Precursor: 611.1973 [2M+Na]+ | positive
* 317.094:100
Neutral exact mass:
294.1038
Empirical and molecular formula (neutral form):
C14H18N2O3S
Instrument:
Bruker timsTOF Pro 2
Energy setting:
40 eV
CCS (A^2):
249.6
